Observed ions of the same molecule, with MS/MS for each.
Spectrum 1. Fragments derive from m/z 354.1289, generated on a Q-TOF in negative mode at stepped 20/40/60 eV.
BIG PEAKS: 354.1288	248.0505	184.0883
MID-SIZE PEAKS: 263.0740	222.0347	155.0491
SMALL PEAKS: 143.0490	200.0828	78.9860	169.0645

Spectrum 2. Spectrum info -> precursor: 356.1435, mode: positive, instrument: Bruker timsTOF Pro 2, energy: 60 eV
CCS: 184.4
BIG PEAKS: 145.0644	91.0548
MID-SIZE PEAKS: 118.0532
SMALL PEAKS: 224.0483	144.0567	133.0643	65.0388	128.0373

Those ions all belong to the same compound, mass 355.1362 from 354.1289 as [M-H]-; 355.1362 from 356.1435 as [M+H]+.
Give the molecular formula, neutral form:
C19H21N3O2S
Assign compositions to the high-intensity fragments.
from the [M-H]- precursor, 263.0740 C12H13N3O2S-, 184.0883 C11H10N3-
Structure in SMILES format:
CCC(Cc1ccccc1)Nc1ncnc2ccc(S(C)(=O)=O)cc12
